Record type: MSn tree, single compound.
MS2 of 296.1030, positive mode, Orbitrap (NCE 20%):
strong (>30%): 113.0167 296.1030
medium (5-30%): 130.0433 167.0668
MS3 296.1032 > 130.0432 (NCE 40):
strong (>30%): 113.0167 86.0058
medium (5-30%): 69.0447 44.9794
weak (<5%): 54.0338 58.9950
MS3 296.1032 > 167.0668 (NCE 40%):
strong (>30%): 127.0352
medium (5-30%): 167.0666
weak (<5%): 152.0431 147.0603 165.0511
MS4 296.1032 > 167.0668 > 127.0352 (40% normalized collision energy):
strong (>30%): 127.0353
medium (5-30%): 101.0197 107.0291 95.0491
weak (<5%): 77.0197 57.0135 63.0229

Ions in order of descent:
C14H16F2N3S+ -(C10H8F2)-> C4H8N3S+
C14H16F2N3S+ -(C4H7N3S)-> C10H9F2+ -(C3H4)-> C7H5F2+
{"adduct": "[M+H]+", "formula": "C14H15F2N3S", "class": "Benzenoids > Tetralins", "name": "Nepicastat", "smiles": "NCc1c[nH]c(=S)n1C1CCc2c(F)cc(F)cc2C1"}
